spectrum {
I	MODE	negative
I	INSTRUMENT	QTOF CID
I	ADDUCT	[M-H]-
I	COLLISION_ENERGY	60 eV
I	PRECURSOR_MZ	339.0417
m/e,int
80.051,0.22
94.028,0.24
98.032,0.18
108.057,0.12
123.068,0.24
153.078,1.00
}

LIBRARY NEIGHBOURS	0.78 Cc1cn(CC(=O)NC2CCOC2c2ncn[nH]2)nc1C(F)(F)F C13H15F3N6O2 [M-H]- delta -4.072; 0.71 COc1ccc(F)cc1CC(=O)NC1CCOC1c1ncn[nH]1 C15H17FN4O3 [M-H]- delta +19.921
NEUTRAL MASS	340.0494
CANDIDATE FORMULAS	C14H14Cl2N4O2 (-1.2 ppm), C12H18ClFN2O2S2 (+2.2 ppm), C9H16ClF3N2O4S (+5.4 ppm), C14H19Cl2FO2S (+6.7 ppm); 125 CHNOPSFCl formulas within 10 ppm
FORMULA	C14H14Cl2N4O2
RDBE	9
SMILES	O=C(Cc1cc(Cl)ccc1Cl)NC1CCOC1c1ncn[nH]1
